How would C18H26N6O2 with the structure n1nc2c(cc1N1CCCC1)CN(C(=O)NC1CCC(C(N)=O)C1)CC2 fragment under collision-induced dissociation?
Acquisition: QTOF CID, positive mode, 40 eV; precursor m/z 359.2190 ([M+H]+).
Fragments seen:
strong (>30%): 231.125 [C12H15N4O+] 205.146 [C11H17N4+] 203.130 [C11H15N4+]
medium (5-30%): 359.219 [C18H27N6O2+] 138.056 [C7H8NO2+]
weak (<5%): 249.133 188.118 [C11H14N3+] 177.132 160.113 155.081 [C7H11N2O2+] 112.076 [C6H10NO+] 111.092 [C6H11N2+]
